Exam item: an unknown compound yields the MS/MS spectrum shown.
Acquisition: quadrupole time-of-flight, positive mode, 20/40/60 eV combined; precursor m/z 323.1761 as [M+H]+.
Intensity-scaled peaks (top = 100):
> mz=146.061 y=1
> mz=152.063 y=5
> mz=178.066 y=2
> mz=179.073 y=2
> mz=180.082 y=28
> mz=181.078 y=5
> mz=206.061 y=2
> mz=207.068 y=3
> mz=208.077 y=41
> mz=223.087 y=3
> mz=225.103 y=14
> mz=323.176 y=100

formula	C20H22N2O2
smiles	CCC(CC)C(=O)NC(c1cccnc1)c1cc2ccccc2o1
name	N-[(1-benzofuran-2-yl)(pyridin-3-yl)methyl]-2-ethylbutanamide
